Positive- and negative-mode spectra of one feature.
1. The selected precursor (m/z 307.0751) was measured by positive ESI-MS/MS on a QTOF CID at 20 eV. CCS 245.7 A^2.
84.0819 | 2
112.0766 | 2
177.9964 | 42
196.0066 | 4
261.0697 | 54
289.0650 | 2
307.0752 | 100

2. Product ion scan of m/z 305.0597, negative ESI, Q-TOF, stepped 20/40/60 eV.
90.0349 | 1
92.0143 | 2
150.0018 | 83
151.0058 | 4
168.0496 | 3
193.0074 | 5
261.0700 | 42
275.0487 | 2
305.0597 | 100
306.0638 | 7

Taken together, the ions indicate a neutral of 306.0678 from 307.0751 as [M+H]+, 306.0670 from 305.0597 as [M-H]-.
1. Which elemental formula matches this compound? C14H14N2O4S
2. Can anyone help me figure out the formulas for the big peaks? from the [M-H]- precursor, 261.0700 C13H13N2O2S-; 193.0074 C8H5N2O2S-; 150.0018 C7H4NOS-
3. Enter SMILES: CC1(C(=O)O)CCN(C(=O)c2csc(-c3ccoc3)n2)C1
